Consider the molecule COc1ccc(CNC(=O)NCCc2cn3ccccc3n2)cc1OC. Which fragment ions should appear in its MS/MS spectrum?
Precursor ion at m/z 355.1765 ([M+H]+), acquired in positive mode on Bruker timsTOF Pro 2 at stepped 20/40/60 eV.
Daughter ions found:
High (30-100%): 145.0768, 188.0827
Mid (5-30%): 107.0495, 132.0688, 133.0763, 151.0761, 162.1034, 355.1762
Low (0-5%): 78.0340
